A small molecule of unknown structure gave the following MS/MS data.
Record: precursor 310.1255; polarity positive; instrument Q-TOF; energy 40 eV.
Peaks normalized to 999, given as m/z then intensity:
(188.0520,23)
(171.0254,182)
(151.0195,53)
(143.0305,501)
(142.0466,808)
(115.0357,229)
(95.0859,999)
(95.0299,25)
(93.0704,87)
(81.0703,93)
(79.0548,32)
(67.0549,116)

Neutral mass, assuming [M+H]+: 310.1255 - 1.0073 = 309.1182 Da.
Elemental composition C16H17F2NO3 (+1.9 ppm, RDBE 8), picked from 34 formulas within 10 ppm.
How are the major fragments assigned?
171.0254 C8H5F2O2+, loss of C8H13NO
151.0195 C8H4FO2+, loss of C8H14FNO
143.0305 C7H5F2O+, loss of C9H13NO2
142.0466 C7H6F2N+, loss of C9H12O3
115.0357 C6H5F2+, loss of C10H13NO3
95.0859 C7H11+, loss of C9H7F2NO3
93.0704 C7H9+, loss of C9H9F2NO3
81.0703 C6H9+, loss of C10H9F2NO3
67.0549 C5H7+, loss of C11H11F2NO3
Substructure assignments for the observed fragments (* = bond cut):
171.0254 *C(C(=O)O)c1cc(F)ccc1F
142.0466 *NC(*)c1cc(F)ccc1F
115.0357 *c1cc(F)ccc1F
95.0859 *CC1=CCCCC1
Verdict: O=C(CC1=CCCCC1)NC(C(=O)O)c1cc(F)ccc1F (formula C16H17F2NO3).
Stereochemistry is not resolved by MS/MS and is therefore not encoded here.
